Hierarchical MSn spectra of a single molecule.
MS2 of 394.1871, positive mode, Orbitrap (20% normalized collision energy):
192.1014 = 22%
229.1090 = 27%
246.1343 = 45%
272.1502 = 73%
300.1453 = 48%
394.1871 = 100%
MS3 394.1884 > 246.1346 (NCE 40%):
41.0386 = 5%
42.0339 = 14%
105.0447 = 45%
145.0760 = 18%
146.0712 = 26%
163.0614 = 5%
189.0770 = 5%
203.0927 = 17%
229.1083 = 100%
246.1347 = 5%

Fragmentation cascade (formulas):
C21H24N5O3+ -(C9H8O2)-> C12H16N5O+
{"adduct": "[M+H]+", "formula": "C21H23N5O3", "smiles": "c1ncccc1-c1nn(CCNC(=O)C(C)Oc2ccccc2)c(=O)n1C1CC1"}
